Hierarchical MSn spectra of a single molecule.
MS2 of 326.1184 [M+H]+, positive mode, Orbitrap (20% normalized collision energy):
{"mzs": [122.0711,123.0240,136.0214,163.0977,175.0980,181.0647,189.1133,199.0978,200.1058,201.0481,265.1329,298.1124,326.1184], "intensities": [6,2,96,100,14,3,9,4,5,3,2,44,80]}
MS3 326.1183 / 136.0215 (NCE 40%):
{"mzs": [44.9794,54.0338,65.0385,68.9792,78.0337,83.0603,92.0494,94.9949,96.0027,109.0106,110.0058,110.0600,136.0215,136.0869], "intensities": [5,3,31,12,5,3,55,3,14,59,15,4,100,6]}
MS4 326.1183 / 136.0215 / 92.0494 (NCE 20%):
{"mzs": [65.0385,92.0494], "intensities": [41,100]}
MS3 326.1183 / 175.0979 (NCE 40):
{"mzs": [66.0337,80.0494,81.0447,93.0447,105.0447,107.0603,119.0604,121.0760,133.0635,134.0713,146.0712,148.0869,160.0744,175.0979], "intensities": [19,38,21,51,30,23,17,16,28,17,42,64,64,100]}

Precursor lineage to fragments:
C15H16N7S+, minus C6H5N3S gives C9H11N4+
What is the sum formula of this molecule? C15H15N7S. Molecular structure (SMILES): Cc1cc(NCc2cn(-c3cccs3)nn2)n2nc(C)cc2n1.
